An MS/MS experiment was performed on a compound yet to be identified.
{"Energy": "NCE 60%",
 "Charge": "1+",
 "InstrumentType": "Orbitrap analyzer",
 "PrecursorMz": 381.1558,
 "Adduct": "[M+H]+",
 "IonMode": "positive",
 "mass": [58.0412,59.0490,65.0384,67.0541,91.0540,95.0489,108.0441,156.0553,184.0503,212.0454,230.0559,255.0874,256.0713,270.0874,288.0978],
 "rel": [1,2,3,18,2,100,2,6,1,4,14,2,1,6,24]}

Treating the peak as [M+H]+ leaves a neutral of 381.1558 - 1.0073 = 380.1485 Da.
Even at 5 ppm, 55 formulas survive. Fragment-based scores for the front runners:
C20H20N4O4 +0.2 ppm, 100%
C10H18F2N10O4 +1.2 ppm, 97%
C13H20N10O2S -1.6 ppm, 100%
C14H21N8O3P +2.9 ppm, 100%
Tie-break: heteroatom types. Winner C20H20N4O4 (+0.2 ppm, RDBE 13); runner-up C13H20N10O2S needs more element kinds.
Which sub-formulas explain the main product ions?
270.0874 C14H12N3O3+, loss of C6H9NO
212.0454 C11H6N3O2+, loss of C9H15NO2
156.0553 C9H6N3+, loss of C11H15NO4
95.0489 C6H7O+, loss of C14H14N4O3
67.0541 C5H7+, loss of C15H14N4O4
Fragmentation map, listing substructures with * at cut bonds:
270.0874 *C(=O)c1cc2c(=O)n(CCOC)c3ccccc3n2n1
212.0454 *C(=O)c1cc2c(=O)n(*)c3ccccc3n2n1
95.0489 *C(C)c1ccco1
Which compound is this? N-[1-(FURAN-2-YL)ETHYL]-5-(2-METHOXYETHYL)-4-OXO-4H,5H-PYRAZOLO[1,5-A]QUINOXALINE-2-CARBOXAMIDE, C20H20N4O4, SMILES COCCn1c(=O)c2cc(C(=O)NC(C)c3ccco3)nn2c2ccccc21.
Chiral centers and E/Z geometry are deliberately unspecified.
